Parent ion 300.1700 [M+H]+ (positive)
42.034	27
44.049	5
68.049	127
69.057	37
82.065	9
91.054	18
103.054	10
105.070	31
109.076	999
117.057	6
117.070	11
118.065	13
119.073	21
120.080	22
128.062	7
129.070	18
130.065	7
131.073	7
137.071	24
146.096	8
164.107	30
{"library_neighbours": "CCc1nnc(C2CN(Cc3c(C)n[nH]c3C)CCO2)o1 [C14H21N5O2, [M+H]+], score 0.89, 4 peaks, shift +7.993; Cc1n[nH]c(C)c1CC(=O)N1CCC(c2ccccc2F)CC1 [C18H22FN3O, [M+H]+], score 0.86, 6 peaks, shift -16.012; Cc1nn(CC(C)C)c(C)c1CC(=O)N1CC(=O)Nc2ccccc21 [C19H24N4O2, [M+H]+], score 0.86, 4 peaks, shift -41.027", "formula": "C17H21N3O2", "smiles": "Cc1n[nH]c(C)c1CC(=O)N1CCOC(c2ccccc2)C1", "instrument": "Orbitrap ID-X", "collision_energy": "60% (normalized)"}
